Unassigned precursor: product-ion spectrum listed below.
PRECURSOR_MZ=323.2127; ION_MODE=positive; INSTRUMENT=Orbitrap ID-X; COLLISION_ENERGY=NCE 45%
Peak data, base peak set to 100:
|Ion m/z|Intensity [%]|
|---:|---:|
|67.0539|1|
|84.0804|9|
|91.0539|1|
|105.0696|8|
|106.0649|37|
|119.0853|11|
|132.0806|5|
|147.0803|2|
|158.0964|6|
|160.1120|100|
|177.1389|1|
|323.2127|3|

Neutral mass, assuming [M+H]+: 323.2127 - 1.0073 = 322.2054 Da.
A 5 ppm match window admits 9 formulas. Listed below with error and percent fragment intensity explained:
C18H27FN2O2 -0.7 ppm, 100%
C19H31O2P -2.3 ppm, 13%
C21H26N2O +2.8 ppm, 100%
C20H31ClO -2.9 ppm, 13%
Rather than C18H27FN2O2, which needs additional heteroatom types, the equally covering C21H26N2O is selected (+2.8 ppm, RDBE 10).
Which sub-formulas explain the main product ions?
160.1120 C11H14N+, loss of C10H13NO
158.0964 C11H12N+, loss of C10H15NO
132.0806 C9H10N+, loss of C12H17NO
119.0853 C9H11+, loss of C12H16N2O
106.0649 C7H8N+, loss of C14H19NO
105.0696 C8H9+, loss of C13H18N2O
84.0804 C5H10N+, loss of C16H17NO
Solution: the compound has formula C21H26N2O and SMILES Cc1ccccc1CCC(=O)NCC1CCCN1c1ccccc1.
